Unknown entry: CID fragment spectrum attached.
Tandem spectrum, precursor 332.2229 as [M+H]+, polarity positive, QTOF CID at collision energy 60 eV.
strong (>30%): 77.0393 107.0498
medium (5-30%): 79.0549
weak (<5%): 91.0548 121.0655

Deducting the [M+H]+ adduct from the precursor gives 332.2229 - 1.0073 = 331.2156 Da.
12 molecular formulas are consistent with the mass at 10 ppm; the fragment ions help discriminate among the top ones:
C13H29N7OS +0.6 ppm, 100%
C20H29NO3 +2.7 ppm, 100%
C14H30N5O2P +5.8 ppm, 100%
C13H26FN7O2 +7.3 ppm, 100%
Equal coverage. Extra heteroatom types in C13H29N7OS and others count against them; C20H29NO3 stands (+2.7 ppm, RDBE 7).
Major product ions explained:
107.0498 C7H7O+, loss of C13H23NO2
79.0549 C6H7+, loss of C14H23NO3
77.0393 C6H5+, loss of C14H25NO3; phenyl
Everything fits c1ccc(OC2CCCC2)c(CN2CCOC3(CCOCC3)C2)c1, a C20H29NO3 molecule.
